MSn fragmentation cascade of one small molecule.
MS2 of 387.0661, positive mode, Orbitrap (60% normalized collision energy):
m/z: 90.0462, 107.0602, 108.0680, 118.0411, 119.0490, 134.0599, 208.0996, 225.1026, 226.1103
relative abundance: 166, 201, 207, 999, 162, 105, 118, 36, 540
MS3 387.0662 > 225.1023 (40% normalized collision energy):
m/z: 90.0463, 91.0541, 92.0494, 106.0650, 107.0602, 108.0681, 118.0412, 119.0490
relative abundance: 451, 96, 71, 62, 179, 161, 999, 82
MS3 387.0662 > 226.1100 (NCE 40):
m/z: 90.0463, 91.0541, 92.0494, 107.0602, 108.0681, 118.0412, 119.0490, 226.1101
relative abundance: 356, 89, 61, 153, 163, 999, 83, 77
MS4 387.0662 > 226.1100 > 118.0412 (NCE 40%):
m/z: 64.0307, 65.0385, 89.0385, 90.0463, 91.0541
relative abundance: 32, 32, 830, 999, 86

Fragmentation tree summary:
C20H17Cl2N2O2+ -(C6H4Cl2O)-> C14H13N2O+
C20H17Cl2N2O2+ -(C6H3Cl2O)-> C14H14N2O+ -(C6H8N2)-> C8H6O+
Adduct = [M+H]+
Formula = C20H16Cl2N2O2
Smiles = O=C(NCc1ccccn1)c1ccc(COc2cc(Cl)ccc2Cl)cc1
